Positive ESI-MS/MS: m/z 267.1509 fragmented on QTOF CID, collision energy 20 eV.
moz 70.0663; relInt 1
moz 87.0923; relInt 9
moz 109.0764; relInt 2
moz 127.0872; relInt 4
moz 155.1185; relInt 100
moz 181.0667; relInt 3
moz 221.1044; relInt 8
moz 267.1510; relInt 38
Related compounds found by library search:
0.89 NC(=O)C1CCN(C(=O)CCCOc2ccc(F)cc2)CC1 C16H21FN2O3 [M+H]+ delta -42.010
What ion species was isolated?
[M+H]+
Calculate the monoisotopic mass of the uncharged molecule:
266.1431
Top-ranked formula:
C14H19FN2O2
Assign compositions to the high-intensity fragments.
155.1185 C8H15N2O+, 127.0872 C6H11N2O+, 87.0923 C4H11N2+
Which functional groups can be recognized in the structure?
amide, primary amine, benzene ring, pyrrolidine, aryl fluoride
Any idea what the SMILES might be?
NC1CCN(C(=O)CCCOc2ccc(F)cc2)C1
